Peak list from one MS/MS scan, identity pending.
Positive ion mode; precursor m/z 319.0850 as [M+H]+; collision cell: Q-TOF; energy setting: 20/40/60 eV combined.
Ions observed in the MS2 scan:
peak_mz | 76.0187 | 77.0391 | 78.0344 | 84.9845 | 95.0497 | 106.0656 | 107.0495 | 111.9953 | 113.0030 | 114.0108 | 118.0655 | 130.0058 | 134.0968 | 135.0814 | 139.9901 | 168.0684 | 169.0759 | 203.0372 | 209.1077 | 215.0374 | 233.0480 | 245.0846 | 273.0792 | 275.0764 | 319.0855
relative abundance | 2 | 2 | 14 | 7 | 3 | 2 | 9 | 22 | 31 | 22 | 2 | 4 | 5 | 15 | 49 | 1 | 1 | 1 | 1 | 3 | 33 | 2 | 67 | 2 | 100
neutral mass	318.0771
precursor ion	C16H16ClN2O3+
fragments	273.0792 C15H14ClN2O+; 233.0480 C12H10ClN2O+; 139.9901 C6H3ClNO+; 114.0108 C5H5ClN+; 111.9953 C5H3ClN+
neutral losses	CH2O2 (formic acid (or H2O + CO)) to 273.0792
diagnostic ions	77.0391 = phenyl
formula	C16H15ClN2O3
rdbe	10
groups	carboxylic acid, amide, benzene ring, pyridine, aryl chloride
smiles	CC(C)(C(=O)O)c1ccc(NC(=O)c2ccncc2Cl)cc1
